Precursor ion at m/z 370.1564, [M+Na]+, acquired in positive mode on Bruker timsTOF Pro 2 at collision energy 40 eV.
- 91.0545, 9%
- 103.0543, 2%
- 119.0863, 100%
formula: C18H25N3O2S
groups: sulfone, benzene ring
smiles: Cc1cc(C)cc(CS(=O)(=O)c2nnc(C)n2C2CCCCC2)c1
